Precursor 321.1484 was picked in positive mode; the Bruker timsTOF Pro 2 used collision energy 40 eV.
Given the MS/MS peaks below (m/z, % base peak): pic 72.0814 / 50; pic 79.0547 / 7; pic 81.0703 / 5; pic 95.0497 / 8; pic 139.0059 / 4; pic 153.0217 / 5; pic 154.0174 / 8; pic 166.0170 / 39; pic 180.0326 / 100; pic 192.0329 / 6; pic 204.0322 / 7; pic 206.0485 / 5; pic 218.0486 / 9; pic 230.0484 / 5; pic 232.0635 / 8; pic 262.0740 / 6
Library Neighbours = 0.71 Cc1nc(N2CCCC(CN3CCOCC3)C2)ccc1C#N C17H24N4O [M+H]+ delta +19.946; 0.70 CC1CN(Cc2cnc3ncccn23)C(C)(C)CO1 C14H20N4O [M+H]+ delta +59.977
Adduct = [M+H]+
Neutral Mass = 320.1404
Candidate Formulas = C19H22F2S (+0.3 ppm), C16H21ClN4O (+2.3 ppm), C15H26Cl2N2O (-3.4 ppm), C19H19F3O (+7.3 ppm); 43 CHNOPSFCl formulas within 10 ppm
Formula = C16H21ClN4O
Precursor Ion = C16H22ClN4O+
Smiles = c1nc(N2CC3COCC3(CN(C)CC)C2)c(Cl)cc1C#N
